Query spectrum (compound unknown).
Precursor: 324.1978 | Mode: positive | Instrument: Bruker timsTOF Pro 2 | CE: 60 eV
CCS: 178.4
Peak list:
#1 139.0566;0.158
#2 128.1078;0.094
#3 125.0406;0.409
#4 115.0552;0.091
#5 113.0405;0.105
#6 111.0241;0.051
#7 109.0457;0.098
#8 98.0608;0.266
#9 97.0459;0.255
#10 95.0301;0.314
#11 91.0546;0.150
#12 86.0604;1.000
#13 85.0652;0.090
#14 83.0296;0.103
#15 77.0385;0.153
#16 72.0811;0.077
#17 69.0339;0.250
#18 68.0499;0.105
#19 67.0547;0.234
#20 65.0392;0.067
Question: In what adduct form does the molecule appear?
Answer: [M+H]+
Question: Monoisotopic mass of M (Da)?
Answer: 323.1897
Question: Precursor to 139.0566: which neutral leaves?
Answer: C10H19NO2
Question: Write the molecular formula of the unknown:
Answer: C18H26FNO3
Question: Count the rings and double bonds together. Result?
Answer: 6
Question: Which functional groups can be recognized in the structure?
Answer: amide, benzene ring, aryl fluoride
Question: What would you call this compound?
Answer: 4-(2-fluorophenoxy)-N-(oxan-4-yl)-N-(propan-2-yl)butanamide
Question: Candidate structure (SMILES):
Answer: CC(C)N(C(=O)CCCOc1ccccc1F)C1CCOCC1
